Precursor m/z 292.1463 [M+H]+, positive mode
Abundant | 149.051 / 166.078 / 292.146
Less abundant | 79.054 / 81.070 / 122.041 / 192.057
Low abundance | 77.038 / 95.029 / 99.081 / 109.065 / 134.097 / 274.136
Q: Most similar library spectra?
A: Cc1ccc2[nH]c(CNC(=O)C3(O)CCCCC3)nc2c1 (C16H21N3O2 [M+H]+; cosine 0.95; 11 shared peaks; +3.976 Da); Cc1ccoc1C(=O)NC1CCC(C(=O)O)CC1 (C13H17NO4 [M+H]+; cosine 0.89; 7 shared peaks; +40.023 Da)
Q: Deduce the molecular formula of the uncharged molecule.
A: C15H18FN3O2
Q: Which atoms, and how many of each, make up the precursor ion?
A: C15H19FN3O2+
Q: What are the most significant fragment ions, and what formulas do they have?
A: 274.136 C15H17FN3O+, 192.057 C9H7FN3O+, 166.078 C8H9FN3+, 149.051 C8H6FN2+, 81.070 C6H9+, 79.054 C6H7+
Q: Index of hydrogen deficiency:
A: 8
Q: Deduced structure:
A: CC(O)(C(=O)NCc1nc2cc(F)ccc2[nH]1)C1CCC1
Q: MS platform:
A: Bruker timsTOF Pro 2
Q: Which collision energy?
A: stepped 20/40/60 eV
Q: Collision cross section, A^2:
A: 169.7
